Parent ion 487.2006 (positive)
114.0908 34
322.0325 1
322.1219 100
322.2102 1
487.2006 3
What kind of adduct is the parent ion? [M+H]+
Formulas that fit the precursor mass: C24H30N4O5S (-0.8 ppm), C20H34F3N2O4PS (+0.9 ppm), C16H28F6N4O6 (+4.2 ppm), C29H27FN2O4 (-4.4 ppm); 149 CHNOPSFCl formulas within 5 ppm
Write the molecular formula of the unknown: C24H30N4O5S
Unsaturation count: 12
2D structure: CCOC(=O)c1ccccc1NC(=O)CSc1nc(=O)n(CCN2CCOCC2)c2c1CCC2
Instrument: Orbitrap ID-X
Which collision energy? NCE 15%
